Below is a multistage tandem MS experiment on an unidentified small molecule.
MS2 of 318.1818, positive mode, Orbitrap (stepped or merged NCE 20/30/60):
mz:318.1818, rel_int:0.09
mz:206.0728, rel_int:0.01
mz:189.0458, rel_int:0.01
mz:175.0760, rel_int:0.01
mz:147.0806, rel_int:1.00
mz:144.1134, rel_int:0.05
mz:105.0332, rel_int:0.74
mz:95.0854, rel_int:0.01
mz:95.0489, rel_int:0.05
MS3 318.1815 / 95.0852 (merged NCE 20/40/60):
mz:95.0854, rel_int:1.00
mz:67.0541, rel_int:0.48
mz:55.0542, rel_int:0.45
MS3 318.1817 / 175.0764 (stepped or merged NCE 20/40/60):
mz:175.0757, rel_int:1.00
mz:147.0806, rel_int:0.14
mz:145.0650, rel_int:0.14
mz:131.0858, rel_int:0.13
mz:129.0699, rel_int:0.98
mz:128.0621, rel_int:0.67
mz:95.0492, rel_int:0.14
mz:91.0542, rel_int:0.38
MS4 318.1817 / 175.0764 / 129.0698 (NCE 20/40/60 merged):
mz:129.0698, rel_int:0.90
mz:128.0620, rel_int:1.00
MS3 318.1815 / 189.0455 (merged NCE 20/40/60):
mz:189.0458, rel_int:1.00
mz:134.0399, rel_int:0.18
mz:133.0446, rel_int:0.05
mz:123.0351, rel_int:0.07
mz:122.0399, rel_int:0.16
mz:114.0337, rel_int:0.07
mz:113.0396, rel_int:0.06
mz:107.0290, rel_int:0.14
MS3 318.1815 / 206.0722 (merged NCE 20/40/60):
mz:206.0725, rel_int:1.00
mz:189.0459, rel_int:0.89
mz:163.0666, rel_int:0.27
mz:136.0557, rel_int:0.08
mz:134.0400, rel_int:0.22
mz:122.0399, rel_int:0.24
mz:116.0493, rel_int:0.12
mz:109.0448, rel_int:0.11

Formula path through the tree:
C17H24N3O3+, minus C6H13N3O gives C11H11O2+, minus CH2O2 gives C10H9+
C17H24N3O3+, minus C4H16O3 gives C13H8N3+
Q: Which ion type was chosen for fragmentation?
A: [M+H]+
Q: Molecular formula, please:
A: C17H23N3O3
Q: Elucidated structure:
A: NC(=O)CN1CCN(C(=O)C2(c3ccccc3)CCCO2)CC1
Q: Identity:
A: 2-[4-(2-phenyloxolane-2-carbonyl)piperazin-1-yl]acetamide
